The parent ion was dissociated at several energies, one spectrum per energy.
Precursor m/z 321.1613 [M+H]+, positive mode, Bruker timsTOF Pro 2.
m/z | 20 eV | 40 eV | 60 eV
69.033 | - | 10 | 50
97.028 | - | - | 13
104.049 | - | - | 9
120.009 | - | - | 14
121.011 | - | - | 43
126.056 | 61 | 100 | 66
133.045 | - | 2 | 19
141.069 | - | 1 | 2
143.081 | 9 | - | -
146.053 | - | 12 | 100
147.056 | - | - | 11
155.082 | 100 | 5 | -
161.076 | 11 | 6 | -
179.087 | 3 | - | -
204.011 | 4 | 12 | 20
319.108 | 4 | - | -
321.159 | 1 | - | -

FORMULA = C17H21FN2O3
SMILES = CNC(=O)C1(C(=O)NCC2CCOC2c2ccc(F)cc2)CC1
